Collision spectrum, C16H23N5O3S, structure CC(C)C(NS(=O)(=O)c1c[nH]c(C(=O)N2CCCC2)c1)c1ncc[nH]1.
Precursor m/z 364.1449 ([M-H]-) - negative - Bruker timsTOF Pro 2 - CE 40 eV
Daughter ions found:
[(170.9868;999) C5H3N2O3S-, (242.0609;825) C9H12N3O3S-, (163.0873;534) C9H11N2O-, (77.9658;266) NO2S-, (136.0868;77) C7H10N3-, (200.0491;27) C7H10N3O2S-, (107.0245;25) C5H3N2O-, (81.0330;23) C5H5O-]
